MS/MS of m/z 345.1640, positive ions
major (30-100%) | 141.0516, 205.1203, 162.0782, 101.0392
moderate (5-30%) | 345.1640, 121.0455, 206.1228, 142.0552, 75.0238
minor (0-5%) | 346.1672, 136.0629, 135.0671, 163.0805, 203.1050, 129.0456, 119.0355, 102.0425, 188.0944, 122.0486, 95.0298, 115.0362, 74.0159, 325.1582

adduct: [M+H]+
candidate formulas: C17H18F2N6 (+1.8 ppm), C17H29O3PS (-2.3 ppm), C11H20N8O5 (+3.1 ppm), C16H23ClF2N4 (-3.5 ppm); 63 CHNOPSFCl formulas within 10 ppm
formula: C17H18F2N6
smiles: CC(c1ccc(F)cc1F)N1CCN(c2ncnc3nc[nH]c23)CC1
instrument: Bruker timsTOF Pro 2
collision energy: 20/40/60 eV combined
ccs: 180.5
